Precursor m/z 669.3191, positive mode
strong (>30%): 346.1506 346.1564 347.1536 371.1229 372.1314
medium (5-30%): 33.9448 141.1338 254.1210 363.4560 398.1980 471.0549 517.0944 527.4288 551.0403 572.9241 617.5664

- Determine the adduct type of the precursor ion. [2M+Na]+
- Proposed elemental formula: C19H21N3O2
- Instrument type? Bruker timsTOF Pro 2
- CE: 60 eV
- CCS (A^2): 242.7
